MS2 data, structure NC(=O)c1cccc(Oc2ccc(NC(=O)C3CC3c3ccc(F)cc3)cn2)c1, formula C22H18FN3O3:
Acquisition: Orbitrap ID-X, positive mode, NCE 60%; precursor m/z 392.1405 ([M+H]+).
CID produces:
m/z 82.0286 : 16, 104.0494 : 16, 109.0448 : 11, 111.0553 : 13, 115.0542 : 23, 131.0604 : 18, 132.0682 : 11, 135.0604 : 67, 158.0600 : 13, 159.0591 : 14, 163.0554 : 81, 173.0512 : 30, 185.0711 : 100, 187.0867 : 29, 211.0504 : 19, 213.0662 : 18
